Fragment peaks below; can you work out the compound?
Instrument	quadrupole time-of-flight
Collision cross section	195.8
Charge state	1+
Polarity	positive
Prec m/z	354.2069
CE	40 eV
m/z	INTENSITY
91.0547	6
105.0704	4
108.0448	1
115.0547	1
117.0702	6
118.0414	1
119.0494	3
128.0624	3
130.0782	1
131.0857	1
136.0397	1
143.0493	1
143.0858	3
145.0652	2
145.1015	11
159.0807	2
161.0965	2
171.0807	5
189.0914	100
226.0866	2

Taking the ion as [M+H]+, the neutral mass is 354.2069 - 1.0073 = 353.1996 Da.
Q: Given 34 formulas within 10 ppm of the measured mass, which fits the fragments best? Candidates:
C22H27NO3 +1.5 ppm, 100%
C16H28N5O2P +4.4 ppm, 99%
C15H24FN7O2 +5.9 ppm, 99%
On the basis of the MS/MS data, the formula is C22H27NO3 (+1.5 ppm; 10 rings and double bonds).
Interpreting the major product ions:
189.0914 C12H13O2+, loss of C10H15NO
171.0807 C12H11O+, loss of C10H17NO2
145.1015 C11H13+, loss of C11H15NO3
117.0702 C9H9+, loss of C13H19NO3
91.0547 C7H7+, loss of C15H21NO3; benzyl/tropylium
Possible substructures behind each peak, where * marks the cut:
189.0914 *C(=O)c1cccc(C2CCCOC2)c1
Answer: N-(5-tert-butyl-2-hydroxyphenyl)-3-(oxan-3-yl)benzamide; C22H27NO3; CC(C)(C)c1ccc(O)c(NC(=O)c2cccc(C3CCCOC3)c2)c1
